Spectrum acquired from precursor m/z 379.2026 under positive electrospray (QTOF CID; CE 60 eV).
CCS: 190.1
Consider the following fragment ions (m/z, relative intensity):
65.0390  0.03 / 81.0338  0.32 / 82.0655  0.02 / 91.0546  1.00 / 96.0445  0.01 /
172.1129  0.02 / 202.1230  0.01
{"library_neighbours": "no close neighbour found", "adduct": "[M+H]+", "formula": "C23H26N2O3", "smiles": "O=C(C1CCN(Cc2ccccc2)CC1)N(Cc1ccco1)Cc1ccco1"}
